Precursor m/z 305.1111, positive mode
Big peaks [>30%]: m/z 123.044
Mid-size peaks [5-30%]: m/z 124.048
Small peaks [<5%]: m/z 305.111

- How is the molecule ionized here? [M+H]+
- Which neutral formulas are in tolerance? C13H15F3N2O3 (+1.1 ppm), C11H15ClF2N6 (+7.7 ppm), C12H23Cl2FO3 (+9.8 ppm); 48 CHNOPSFCl formulas within 10 ppm
- Proposed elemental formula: C13H15F3N2O3
- Structural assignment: NC(=O)C1CN(C(=O)c2c(C)coc2C)CC1C(F)(F)F
- MS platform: Bruker timsTOF Pro 2
- CE: 20 eV
- CCS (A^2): 158.5
